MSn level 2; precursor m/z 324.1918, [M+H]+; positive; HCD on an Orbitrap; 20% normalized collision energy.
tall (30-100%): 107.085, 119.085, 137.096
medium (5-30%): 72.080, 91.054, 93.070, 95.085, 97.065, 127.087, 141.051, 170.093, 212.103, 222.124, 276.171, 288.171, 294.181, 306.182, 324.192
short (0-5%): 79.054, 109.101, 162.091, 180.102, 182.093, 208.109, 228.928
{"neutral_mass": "323.1845", "fragments": "306.182 C16H24N3O3+; 288.171 C16H22N3O2+; 137.096 C9H13O+; 119.085 C9H11+; 107.085 C8H11+", "formula": "C16H25N3O4", "rdbe": "6", "groups": "amide", "smiles": "C(C)(C)(C)c1nnc(C(=O)NCC2CCC3(CCOCC3)O2)o1"}
